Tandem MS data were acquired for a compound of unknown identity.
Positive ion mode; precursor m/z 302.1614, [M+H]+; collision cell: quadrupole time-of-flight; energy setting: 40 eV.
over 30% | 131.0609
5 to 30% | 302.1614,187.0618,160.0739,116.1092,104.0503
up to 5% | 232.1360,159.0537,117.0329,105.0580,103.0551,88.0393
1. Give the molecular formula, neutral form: C15H19N5O2
2. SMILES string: CC1(C)CN(C(=O)Cc2ccc(-n3cnnn3)cc2)CCO1
